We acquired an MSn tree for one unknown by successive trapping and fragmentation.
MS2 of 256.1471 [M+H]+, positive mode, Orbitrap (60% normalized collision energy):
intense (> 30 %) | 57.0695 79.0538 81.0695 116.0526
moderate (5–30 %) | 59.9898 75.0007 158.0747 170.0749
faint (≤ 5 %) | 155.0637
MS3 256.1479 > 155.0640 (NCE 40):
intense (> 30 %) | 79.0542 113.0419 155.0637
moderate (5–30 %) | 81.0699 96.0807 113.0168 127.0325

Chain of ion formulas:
C12H22N3OS+ -(C5H11NO)-> C7H11N2S+
Which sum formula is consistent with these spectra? C12H21N3OS
Resolved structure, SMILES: CC(C)(C)c1nsc(NCC2(O)CCCC2)n1
